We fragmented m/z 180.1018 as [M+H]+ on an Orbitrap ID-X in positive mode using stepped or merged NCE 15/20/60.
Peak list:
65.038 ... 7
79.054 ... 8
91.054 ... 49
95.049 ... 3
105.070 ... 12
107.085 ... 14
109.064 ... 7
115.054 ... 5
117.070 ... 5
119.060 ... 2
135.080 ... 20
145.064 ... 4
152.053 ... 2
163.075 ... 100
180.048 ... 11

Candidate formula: C10H13NO2. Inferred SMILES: Cc1cc(C)cc(C(N)C(=O)O)c1.
